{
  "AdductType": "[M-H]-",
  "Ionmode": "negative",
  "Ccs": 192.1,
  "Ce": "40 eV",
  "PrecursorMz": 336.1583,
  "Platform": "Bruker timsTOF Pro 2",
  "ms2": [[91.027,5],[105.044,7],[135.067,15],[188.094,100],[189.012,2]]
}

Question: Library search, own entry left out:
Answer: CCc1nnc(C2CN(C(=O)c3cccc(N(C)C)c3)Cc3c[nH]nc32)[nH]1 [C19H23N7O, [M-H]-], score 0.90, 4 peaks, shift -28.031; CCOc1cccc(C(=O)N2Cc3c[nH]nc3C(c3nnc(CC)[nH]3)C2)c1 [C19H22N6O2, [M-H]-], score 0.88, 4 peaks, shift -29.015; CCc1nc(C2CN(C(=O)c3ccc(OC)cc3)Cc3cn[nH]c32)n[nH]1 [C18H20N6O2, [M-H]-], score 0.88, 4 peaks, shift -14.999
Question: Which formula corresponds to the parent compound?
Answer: C17H19N7O
Question: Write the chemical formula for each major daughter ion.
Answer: 188.094 C9H10N5-; 135.067 C6H7N4-; 105.044 C6H5N2-
Question: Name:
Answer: 5-[7-(5-ethyl-4H-1,2,4-triazol-3-yl)-2H,4H,5H,6H,7H-pyrazolo[4,3-c]pyridine-5-carbonyl]-2-methylpyridine
Question: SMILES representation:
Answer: CCc1nnc(C2CN(C(=O)c3ccc(C)nc3)Cc3c[nH]nc32)[nH]1
